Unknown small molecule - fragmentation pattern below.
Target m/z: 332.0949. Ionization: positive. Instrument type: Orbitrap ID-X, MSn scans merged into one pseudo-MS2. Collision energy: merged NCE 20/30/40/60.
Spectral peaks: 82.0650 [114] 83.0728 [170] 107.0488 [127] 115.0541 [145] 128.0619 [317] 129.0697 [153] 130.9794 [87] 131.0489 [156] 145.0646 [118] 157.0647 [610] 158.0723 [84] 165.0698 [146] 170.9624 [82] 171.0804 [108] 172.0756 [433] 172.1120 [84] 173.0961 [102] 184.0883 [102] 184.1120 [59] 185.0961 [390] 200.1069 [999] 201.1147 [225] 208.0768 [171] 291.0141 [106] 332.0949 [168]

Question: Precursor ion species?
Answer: [M+H]+
Question: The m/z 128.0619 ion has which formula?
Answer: C10H8+
Question: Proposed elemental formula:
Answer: C17H17NO4S
Question: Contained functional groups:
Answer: sulfonamide, benzene ring, piperidine, furan
Question: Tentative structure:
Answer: O=S(=O)(c1ccoc1)N1CCCC2(C=Cc3ccccc3O2)C1
